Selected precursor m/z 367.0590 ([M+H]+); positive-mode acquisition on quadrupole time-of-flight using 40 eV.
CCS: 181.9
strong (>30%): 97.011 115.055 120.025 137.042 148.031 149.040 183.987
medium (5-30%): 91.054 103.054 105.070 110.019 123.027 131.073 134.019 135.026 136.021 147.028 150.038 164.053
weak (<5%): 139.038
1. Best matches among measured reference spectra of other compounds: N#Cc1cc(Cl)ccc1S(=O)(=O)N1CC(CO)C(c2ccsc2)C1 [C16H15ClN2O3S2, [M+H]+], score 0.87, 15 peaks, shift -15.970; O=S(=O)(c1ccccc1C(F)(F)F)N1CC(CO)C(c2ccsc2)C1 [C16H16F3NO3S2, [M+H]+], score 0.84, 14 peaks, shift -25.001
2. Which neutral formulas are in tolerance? C16H13ClF2N4S (-0.1 ppm), C16H15FN2O3S2 (+2.5 ppm), C10H18Cl2F2N4O2S (+5.9 ppm), C12H17ClFN4O2PS (+9.5 ppm); 168 CHNOPSFCl formulas within 10 ppm
3. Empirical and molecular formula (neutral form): C16H15FN2O3S2
4. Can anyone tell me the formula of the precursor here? C16H16FN2O3S2+
5. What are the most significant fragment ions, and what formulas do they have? 183.987 C7H3FNO2S+, 164.053 C9H10NS+, 137.042 C8H9S+, 135.026 C8H7S+, 134.019 C8H6S+, 123.027 C7H7S+, 120.025 C7H3FN+, 97.011 C5H5S+
6. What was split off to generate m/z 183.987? C9H13NOS
7. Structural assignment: N#Cc1cc(F)ccc1S(=O)(=O)N1CC(CO)C(c2ccsc2)C1
